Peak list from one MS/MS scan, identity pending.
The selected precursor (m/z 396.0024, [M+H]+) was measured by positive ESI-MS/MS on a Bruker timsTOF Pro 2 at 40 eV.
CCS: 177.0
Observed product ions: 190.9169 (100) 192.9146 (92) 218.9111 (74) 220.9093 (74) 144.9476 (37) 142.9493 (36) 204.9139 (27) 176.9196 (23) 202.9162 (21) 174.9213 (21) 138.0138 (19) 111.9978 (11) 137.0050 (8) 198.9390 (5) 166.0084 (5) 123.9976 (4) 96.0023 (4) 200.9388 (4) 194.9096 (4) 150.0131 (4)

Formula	C15H14BrN3O3S
Smiles	CCOc1ccc(Br)cc1S(=O)(=O)n1nnc2cc(C)ccc21
